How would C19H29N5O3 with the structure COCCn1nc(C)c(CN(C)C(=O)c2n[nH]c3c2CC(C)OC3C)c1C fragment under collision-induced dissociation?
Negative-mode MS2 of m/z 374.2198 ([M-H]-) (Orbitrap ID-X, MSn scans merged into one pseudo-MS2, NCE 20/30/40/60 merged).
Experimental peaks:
mz:52.019 ab:7 "C3H2N-"
mz:54.035 ab:32 "C3H4N-"
mz:107.061 ab:87 "C6H7N2-"
mz:151.088 ab:15 "C8H11N2O-"
mz:164.083 ab:100 "C8H10N3O-"
mz:208.109 ab:94 "C10H14N3O2-"
mz:330.194 ab:11 "C17H24N5O2-"
mz:374.221 ab:56 "C19H28N5O3-"
